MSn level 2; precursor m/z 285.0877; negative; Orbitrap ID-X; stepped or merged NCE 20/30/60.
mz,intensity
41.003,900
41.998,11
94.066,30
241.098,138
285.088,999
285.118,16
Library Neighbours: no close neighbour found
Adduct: [M-H]-
Candidate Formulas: C15H14N2O4 (-1.3 ppm), C10H15ClN6O2 (+1.7 ppm), C7H16ClFN6O3 (-2.3 ppm), C8H14N8O2S (-3.7 ppm), C9H23N2O2PS2 (+3.9 ppm); 19 CHNOPSFCl formulas within 5 ppm
Formula: C15H14N2O4
Precursor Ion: C15H13N2O4-
Fragments: 241.098 C14H13N2O2-; 41.003 C2HO-
Groups: carboxylic acid; amide; benzene ring; pyrrolidine
Smiles: O=C(O)C1CCN(C(=O)c2cc(-c3ccccc3)no2)C1
